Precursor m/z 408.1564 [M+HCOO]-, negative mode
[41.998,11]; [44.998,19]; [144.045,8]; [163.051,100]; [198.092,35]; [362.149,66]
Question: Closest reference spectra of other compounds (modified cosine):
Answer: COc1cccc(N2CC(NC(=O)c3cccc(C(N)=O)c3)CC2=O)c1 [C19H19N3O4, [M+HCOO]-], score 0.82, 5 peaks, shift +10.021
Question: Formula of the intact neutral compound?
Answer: C21H21N3O3
Question: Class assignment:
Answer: Piperazinoazepines
Question: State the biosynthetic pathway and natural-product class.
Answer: Alkaloids > Anthranilic acid alkaloids
Question: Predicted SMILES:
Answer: CC1(C)C=CN2C(=O)C3=CCCN3C(=O)C2CC12Nc1ccccc1C2=O
Question: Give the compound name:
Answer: Austamide
Question: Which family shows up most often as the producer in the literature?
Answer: Trichocomaceae
Question: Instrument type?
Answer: Orbitrap ID-X
Question: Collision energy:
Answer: NCE 15/20/60 merged
